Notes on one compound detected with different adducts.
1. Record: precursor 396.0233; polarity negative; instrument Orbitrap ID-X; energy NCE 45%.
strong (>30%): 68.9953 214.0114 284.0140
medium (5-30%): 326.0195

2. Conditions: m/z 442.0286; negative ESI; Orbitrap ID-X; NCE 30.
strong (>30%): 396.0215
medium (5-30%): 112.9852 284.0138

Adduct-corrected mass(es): 397.0306 from 396.0233 as [M-H]-, 397.0304 from 442.0286 as [M+HCOO]-.
formula: C16H10ClF6NO2
fragments: from the [M-H]- precursor, 326.0195 C15H8ClF3NO2-; 68.9953 CF3-
smiles: O=C(Nc1ccc(C(O)(C(F)(F)F)C(F)(F)F)cc1)c1ccccc1Cl
